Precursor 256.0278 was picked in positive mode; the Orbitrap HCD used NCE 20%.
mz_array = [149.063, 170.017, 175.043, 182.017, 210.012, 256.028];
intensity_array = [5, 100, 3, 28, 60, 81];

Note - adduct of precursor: [M+H]+
What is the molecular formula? C10H7ClFN3O2
Anyone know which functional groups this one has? carboxylic acid; benzene ring; aryl fluoride; aryl chloride
What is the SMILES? Cc1c(C(=O)O)nnn1-c1ccc(F)c(Cl)c1
